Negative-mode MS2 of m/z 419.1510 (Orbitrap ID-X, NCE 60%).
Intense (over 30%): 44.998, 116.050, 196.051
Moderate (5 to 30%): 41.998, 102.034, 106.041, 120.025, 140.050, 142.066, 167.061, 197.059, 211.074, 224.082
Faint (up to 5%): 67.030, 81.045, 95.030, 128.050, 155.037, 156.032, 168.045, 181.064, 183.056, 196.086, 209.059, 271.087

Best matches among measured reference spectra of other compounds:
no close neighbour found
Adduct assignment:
[M+HCOO]-
Neutral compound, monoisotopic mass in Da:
374.1543
Candidate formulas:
C21H23FO5 (-0.4 ppm), C17H19F5N4 (-0.5 ppm), C13H25ClF2N4O4 (-1.2 ppm), C22H19FN4O (-4.0 ppm); 48 CHNOPSFCl formulas within 5 ppm
Neutral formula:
C22H19FN4O
Annotated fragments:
196.051 C11H6N3O-, 167.061 C11H7N2-, 116.050 C8H6N-
Structure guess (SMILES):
Cn1ccnc1C(NC(=O)C1CC1c1ccc(C#N)cc1)c1ccccc1F
